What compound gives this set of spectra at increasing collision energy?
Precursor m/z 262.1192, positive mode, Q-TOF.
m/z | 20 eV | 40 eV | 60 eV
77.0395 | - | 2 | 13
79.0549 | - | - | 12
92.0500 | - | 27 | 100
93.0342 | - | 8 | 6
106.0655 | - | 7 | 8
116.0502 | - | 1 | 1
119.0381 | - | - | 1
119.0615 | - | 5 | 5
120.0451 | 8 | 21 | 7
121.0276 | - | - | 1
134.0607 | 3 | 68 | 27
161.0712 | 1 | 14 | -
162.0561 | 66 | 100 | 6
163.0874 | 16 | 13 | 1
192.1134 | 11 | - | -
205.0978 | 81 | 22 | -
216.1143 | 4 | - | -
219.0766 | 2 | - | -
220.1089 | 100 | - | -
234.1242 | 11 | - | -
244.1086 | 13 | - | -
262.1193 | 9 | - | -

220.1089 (C11H14N3O2+) rules the low-energy spectrum, and 92.0500 (C6H6N+) rules the high-energy one.
{"adduct": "[M+H]+", "fragments": "244.1086 C13H14N3O2+; 234.1242 C12H16N3O2+; 220.1089 C11H14N3O2+; 205.0978 C11H13N2O2+; 192.1134 C10H14N3O+; 163.0874 C9H11N2O+; 162.0561 C9H8NO2+; 161.0712 C9H9N2O+", "formula": "C13H15N3O3", "smiles": "CC(=O)Nc1cccc(C(=O)N2CCNC(=O)C2)c1"}
